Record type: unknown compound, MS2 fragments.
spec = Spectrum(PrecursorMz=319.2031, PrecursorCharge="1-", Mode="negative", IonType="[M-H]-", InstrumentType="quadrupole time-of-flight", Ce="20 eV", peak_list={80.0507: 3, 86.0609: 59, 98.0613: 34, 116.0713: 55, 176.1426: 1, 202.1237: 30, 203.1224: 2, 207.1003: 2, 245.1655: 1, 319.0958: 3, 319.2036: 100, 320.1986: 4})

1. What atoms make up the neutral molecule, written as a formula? C18H28N2O3
2. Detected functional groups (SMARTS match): alcohol; urea; benzene ring; morpholine
3. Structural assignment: CCc1ccc(C(NC(=O)N2CCOC(CO)C2)C(C)C)cc1
